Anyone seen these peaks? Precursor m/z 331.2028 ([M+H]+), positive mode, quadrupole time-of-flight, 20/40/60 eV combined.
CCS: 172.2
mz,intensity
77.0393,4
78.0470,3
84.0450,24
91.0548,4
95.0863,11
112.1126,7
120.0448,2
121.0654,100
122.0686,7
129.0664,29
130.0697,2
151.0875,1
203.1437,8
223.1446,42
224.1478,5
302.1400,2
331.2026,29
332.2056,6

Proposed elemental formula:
C19H26N2O3
SMILES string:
COc1ccc(C2(CNC(=O)C3CCC(=O)N3)CCCCC2)cc1
Structure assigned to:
(2R)-N-{[1-(4-methoxyphenyl)cyclohexyl]methyl}-5-oxopyrrolidine-2-carboxamide
